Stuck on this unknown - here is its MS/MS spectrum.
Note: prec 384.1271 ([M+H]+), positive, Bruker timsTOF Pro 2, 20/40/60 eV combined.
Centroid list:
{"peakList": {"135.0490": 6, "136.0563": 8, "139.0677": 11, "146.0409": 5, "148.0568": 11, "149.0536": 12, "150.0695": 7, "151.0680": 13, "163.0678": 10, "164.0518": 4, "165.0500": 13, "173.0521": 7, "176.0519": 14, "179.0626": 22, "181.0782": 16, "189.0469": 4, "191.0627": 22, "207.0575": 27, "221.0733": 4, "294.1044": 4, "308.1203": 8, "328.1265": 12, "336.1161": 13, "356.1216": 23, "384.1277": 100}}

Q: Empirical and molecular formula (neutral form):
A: C19H15F2N5O2
Q: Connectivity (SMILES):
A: Cc1cc(F)ccc1-n1cc(C(=O)Nc2cc3c(cc2F)NC(=O)CC3)nn1
